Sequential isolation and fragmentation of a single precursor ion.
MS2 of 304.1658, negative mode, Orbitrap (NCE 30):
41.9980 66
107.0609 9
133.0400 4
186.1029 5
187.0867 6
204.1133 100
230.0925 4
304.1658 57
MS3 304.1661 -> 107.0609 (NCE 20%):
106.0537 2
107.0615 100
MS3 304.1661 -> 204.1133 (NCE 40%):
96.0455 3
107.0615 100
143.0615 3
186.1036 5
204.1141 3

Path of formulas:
C16H22N3O3- -(C10H15NO3)-> C6H7N2-
C16H22N3O3- -(C5H8O2)-> C11H14N3O-
ADDUCT: [M-H]-
FORMULA: C16H23N3O3
SMILES: CC(C)(C)OC(=O)N1CCC(C(=O)Nc2ccccc2N)C1
